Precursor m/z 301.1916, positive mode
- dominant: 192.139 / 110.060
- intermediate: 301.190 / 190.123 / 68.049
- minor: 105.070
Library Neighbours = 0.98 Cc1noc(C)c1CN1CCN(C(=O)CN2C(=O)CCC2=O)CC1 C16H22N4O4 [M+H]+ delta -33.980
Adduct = [M+H]+
Candidate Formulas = C11H24N8S (-0.5 ppm), C18H24N2O2 (+1.8 ppm), C8H22F2N8O2 (+3.1 ppm), C17H29ClO2 (-4.3 ppm); 17 CHNOPSFCl formulas within 10 ppm
Formula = C18H24N2O2
Fragments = 192.139 C12H18NO+; 190.123 C12H16NO+; 110.060 C6H8NO+; 68.049 C4H6N+
Groups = tertiary amine, benzene ring
Smiles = Cc1noc(C)c1CN(CCc1ccccc1)C1CCOC1
Instrument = Bruker timsTOF Pro 2
Collision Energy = 20 eV
Ccs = 166.5
